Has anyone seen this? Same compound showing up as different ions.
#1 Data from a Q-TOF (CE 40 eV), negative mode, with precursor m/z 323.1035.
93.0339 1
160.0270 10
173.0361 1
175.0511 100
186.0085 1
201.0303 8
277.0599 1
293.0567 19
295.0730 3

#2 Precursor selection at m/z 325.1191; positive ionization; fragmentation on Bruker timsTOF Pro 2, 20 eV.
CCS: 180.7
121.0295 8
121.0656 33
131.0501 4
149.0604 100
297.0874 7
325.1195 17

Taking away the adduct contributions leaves 324.1108 from 323.1035 as [M-H]-, 324.1118 from 325.1191 as [M+H]+.
FORMULA: C18H16N2O4
FRAGMENTS: from the [M+H]+ precursor, 297.0874 C16H13N2O4+, 149.0604 C9H9O2+, 131.0501 C9H7O+, 121.0656 C8H9O+, 121.0295 C7H5O2+
SMILES: CCOc1ccccc1C(=O)Nc1ccc2c(c1)C(=O)N(C)C2=O
